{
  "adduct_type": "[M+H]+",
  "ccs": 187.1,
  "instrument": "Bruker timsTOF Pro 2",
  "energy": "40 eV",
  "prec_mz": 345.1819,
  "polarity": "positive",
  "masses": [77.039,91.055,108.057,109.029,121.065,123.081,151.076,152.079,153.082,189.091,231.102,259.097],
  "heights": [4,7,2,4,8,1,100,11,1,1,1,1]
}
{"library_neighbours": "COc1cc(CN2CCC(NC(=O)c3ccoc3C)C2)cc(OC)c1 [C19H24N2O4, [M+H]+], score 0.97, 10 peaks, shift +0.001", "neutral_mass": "344.1736", "formula": "C19H24N2O4", "diagnostic_ions": "91.055 = benzyl/tropylium; 77.039 = phenyl", "smiles": "COc1cc(CN2CCC(NC(=O)c3coc(C)c3)C2)cc(OC)c1"}
